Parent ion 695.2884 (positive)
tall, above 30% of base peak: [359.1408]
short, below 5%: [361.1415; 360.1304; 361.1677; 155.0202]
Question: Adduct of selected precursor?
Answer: [2M+Na]+
Question: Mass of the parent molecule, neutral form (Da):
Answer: 336.1508
Question: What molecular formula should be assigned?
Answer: C17H24N2O3S
Question: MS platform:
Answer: Bruker timsTOF Pro 2
Question: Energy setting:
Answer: stepped 20/40/60 eV
Question: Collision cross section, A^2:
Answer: 257.6
